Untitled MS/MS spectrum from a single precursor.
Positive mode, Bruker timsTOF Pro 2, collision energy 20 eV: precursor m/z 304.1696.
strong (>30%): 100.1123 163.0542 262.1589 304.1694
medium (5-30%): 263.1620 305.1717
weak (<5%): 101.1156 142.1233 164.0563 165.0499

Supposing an [M+H]+ ion, M works out to 304.1696 - 1.0073 = 303.1623 Da.
formula_candidates=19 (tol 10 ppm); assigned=C13H25N3O3S; error=+2.2 ppm; rdbe=3
Fragment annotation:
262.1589 C11H24N3O2S+, loss of ketene (C2H2O)
100.1123 C6H14N+, loss of C7H12N2O3S
Which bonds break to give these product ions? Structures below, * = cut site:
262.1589 *N1CCCN(S(=O)(=O)N2CCCC(C)C2)CC1
100.1123 *N1CCCC(C)C1
Confirmed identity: 1-{4-[(3-methylpiperidin-1-yl)sulfonyl]-1,4-diazepan-1-yl}ethan-1-one, C13H25N3O3S, CC(=O)N1CCCN(S(=O)(=O)N2CCCC(C)C2)CC1
